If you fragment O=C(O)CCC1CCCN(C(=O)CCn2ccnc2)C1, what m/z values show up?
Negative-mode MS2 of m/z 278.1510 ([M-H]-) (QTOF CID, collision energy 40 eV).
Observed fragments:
strong (>30%): 67.0294 [C3H3N2-] 156.1020 [C8H14NO2-]
medium (5-30%): 166.1231 [C10H16NO-] 210.1131 [C11H16NO3-]
weak (<5%): 138.0908 [C8H12NO-]
Ion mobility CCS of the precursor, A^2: 186.0
